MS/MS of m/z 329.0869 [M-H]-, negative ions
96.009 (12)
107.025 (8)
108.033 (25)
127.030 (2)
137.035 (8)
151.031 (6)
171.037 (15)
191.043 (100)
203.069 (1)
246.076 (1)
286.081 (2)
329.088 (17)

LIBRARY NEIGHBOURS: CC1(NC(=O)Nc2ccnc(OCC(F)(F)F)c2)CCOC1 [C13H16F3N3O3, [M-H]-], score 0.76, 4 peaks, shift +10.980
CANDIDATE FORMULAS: C13H13F3N4O3 (+0.6 ppm), C10H18Cl2F2N6 (+1.1 ppm), C12H20F2O6S (-2.1 ppm), C10H17ClF6N2O (+2.5 ppm), C13H22ClF2O3P (-6.5 ppm); 74 CHNOPSFCl formulas within 10 ppm
FORMULA: C13H13F3N4O3
SMILES: c1nc(OCC(F)(F)F)ccc1NC(=O)NCc1cc(C)no1
INSTRUMENT: Bruker timsTOF Pro 2
COLLISION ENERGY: 20 eV
CCS: 188.8
